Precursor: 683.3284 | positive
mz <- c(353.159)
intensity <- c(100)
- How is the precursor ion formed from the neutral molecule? [2M+Na]+
- What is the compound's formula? C17H22N4O3
- MS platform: Bruker timsTOF Pro 2
- Collision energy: 40 eV
- Collision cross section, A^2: 251.1
